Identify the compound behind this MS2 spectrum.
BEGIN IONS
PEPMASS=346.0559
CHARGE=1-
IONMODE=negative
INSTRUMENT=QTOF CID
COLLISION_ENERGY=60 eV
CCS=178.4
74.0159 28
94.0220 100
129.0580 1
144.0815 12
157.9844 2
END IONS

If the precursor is [M-H]-, then M = 346.0559 + 1.0073 = 347.0632 Da.
99 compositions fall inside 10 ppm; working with C17H14FNO4S (+1.2 ppm; RDBE 11).
Product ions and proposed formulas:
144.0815 C10H10N-, loss of C7H3FO4S
94.0220 C6H3F-, loss of C11H10NO4S
74.0159 C6H2-, loss of C11H11FNO4S
Fragment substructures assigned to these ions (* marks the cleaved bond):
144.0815 *N1CC2(CC2)c2ccccc21
94.0220 *c1ccc(*)c(F)c1
74.0159 *c1ccccc1*
Final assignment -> 4-({1',2'-dihydrospiro[cyclopropane-1,3'-indol]-1'-yl}sulfonyl)-3-fluorobenzoic acid, C17H14FNO4S, O=C(O)c1ccc(S(=O)(=O)N2CC3(CC3)c3ccccc32)c(F)c1
